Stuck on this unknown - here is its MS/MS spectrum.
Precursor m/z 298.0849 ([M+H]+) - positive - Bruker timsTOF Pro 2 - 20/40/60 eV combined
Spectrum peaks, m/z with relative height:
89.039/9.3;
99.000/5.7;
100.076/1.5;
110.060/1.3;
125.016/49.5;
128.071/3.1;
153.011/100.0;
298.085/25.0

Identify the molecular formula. C14H16ClNO4. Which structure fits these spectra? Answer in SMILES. Cc1ccc(C(=O)N2CCC(O)(C(=O)O)CC2)cc1Cl.
